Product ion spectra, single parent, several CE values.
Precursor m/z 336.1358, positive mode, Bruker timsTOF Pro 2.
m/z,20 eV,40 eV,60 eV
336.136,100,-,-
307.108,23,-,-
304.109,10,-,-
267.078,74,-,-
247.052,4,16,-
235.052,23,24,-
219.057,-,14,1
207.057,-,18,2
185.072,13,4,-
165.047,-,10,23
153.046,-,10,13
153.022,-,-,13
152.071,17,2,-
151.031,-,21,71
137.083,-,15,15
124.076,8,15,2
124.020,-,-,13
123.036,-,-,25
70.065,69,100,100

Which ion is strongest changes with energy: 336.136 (C16H19FN3O4+) at the low end, 70.065 (C4H8N+) at the high end.
adduct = [M+H]+
fragments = 307.108 C15H16FN2O4+, 267.078 C12H12FN2O4+, 247.052 C12H8FN2O3+, 235.052 C11H8FN2O3+, 219.057 C11H8FN2O2+, 207.057 C10H8FN2O2+, 185.072 C8H10FN2O2+, 165.047 C8H6FN2O+
formula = C16H18FN3O4
name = methyl N-[5-(1-cyclopropyl-5-oxopyrrolidine-3-amido)-2-fluorophenyl]carbamate
smiles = COC(=O)Nc1cc(NC(=O)C2CC(=O)N(C3CC3)C2)ccc1F
